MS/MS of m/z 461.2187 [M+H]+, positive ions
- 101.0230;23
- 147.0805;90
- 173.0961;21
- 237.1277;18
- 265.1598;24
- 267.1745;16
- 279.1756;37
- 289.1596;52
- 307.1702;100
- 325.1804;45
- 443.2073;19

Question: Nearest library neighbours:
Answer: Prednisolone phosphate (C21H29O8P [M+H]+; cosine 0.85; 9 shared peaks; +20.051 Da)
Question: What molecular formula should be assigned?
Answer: C25H32O8
Question: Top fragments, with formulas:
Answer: 307.1702 C21H23O2+; 289.1596 C21H21O+; 147.0805 C10H11O+
Question: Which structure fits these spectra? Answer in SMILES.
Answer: OC(=O)CCC(=O)OCC(=O)C1(O)CCC2C3CCC4=CC(=O)C=CC4(C)C3C(O)CC21C
Question: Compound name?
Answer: Prednisolone hemisuccinate
Question: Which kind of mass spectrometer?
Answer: Orbitrap ID-X
Question: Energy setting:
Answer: 15% (normalized)
